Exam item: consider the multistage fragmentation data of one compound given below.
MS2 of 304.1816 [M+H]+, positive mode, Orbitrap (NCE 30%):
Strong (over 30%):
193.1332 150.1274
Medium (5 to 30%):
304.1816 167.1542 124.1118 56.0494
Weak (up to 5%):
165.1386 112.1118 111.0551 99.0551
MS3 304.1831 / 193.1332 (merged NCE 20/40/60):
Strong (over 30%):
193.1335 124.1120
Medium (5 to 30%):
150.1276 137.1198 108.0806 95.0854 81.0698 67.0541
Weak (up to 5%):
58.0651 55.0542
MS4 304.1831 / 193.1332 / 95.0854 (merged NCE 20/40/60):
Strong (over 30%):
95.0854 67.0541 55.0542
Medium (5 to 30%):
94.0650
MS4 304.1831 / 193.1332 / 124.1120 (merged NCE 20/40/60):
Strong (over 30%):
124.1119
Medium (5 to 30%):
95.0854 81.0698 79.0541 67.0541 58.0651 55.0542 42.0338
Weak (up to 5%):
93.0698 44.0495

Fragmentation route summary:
C17H23FN3O+, minus C6H6FN gives C11H17N2O+, minus C4H6N2O gives C7H11+
C17H23FN3O+, minus C6H6FN gives C11H17N2O+, minus C3H3NO gives C8H14N+
Formula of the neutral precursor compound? C17H22FN3O. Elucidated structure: O=C(Nc1ccccc1F)N1CC(N2CC3CCCC3C2)C1.
